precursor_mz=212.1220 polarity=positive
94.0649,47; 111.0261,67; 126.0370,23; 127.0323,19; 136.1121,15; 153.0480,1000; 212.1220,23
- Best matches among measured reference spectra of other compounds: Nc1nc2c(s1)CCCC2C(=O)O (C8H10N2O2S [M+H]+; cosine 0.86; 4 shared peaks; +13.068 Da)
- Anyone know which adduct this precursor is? [M+H]+
- Monoisotopic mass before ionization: 211.1143
- Molecular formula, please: C10H17N3S
- Interpreted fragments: 153.0480 C7H9N2S+
- What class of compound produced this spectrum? Organonitrogen compounds / Amines
- Report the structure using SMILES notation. C1c2sc(N)nc2CCC1NCCC
- Instrument: Orbitrap ID-X
- Energy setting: NCE 30
